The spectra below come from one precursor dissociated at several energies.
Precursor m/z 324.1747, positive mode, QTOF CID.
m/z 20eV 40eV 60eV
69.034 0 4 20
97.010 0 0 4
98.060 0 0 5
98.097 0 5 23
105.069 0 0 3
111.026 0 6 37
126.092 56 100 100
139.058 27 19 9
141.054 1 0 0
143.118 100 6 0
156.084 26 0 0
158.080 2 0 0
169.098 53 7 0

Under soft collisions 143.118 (C7H15N2O+) leads; under hard collisions 126.092 (C7H12NO+) leads.
{"adduct": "[M+H]+", "formula": "C16H25N3O2S", "smiles": "Cc1ccc(CC(C)NC(=O)NC(C)CN2CCCC2=O)s1"}
